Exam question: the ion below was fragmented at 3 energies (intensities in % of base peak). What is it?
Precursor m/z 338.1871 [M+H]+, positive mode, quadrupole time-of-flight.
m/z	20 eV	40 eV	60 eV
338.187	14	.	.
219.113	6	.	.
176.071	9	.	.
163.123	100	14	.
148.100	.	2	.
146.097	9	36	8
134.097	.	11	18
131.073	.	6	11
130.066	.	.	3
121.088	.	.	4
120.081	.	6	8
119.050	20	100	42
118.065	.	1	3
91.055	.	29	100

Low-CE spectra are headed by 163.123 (C10H15N2+); high-CE spectra are headed by 91.055 (C7H7+).
Question: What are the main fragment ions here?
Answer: 163.123 C10H15N2+, 146.097 C10H12N+, 134.097 C9H12N+, 131.073 C9H9N+, 119.050 C8H7O+, 91.055 C7H7+
Question: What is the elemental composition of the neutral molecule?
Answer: C20H23N3O2
Question: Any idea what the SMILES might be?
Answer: Cc1ccccc1C(=O)NCC(=O)N1CCN(C)c2ccccc2C1
